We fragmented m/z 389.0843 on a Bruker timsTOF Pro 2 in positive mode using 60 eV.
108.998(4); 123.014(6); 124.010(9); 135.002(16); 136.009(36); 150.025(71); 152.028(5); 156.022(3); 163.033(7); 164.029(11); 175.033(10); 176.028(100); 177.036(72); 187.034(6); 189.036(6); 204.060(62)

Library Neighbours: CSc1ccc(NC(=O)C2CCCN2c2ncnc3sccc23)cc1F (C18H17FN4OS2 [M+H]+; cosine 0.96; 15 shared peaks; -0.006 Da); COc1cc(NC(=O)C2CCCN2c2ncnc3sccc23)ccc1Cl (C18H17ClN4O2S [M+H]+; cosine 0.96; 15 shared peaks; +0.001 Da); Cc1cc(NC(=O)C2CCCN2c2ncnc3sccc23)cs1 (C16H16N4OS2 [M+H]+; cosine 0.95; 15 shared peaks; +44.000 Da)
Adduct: [M+H]+
Neutral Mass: 388.0761
Candidate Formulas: C18H17ClN4O2S (+2.4 ppm), C16H19ClFN2O4P (+3.9 ppm), C14H15F3N6S2 (+4.8 ppm), C13H23Cl2F4O2P (+5.5 ppm), C11H20ClF3O9 (+5.7 ppm); 202 CHNOPSFCl formulas within 10 ppm
Formula: C18H17ClN4O2S
Fragments: 204.060 C10H10N3S+, 176.028 C8H6N3S+, 136.009 C6H4N2S+
Rdbe: 12
Smiles: c1(NC(=O)C2CCCN2c2ncnc3sccc23)ccc(OC)cc1Cl
